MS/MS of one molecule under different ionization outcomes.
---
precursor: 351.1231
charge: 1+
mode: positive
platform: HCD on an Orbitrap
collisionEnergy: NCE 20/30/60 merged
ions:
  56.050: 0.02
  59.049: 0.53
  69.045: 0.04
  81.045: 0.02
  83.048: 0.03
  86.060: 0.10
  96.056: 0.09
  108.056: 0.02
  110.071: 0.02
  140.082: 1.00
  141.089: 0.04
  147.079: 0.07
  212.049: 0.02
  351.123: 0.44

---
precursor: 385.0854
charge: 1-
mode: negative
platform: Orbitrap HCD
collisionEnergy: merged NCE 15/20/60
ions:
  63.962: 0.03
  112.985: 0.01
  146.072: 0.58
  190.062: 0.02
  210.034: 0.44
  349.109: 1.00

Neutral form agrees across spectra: 350.1158 from 351.1231 as [M+H]+, 350.1160 from 385.0854 as [M+Cl]-.
Candidate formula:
C14H18N6O3S
MS2 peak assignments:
from the [M+H]+ precursor, 140.082 C6H10N3O+, 96.056 C4H6N3+, 69.045 C3H5N2+, 59.049 C3H7O+
Elucidated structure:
COCCn1cc(NS(=O)(=O)c2cnc3c(c2)c(C)nn3C)cn1
